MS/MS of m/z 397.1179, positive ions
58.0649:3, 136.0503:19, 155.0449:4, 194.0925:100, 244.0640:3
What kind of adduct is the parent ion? [M+H]+. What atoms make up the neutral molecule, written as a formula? C19H17ClN6O2. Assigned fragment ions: 244.0640 C13H11ClN3+, 194.0925 C9H12N3O2+, 136.0503 C6H6N3O+. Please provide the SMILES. C(#N)c1ccc(-c2ccn(CC(C)NC(=O)c3cc(C(C)=O)n[nH]3)n2)cc1Cl. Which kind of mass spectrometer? Orbitrap ID-X. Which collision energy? NCE 30.
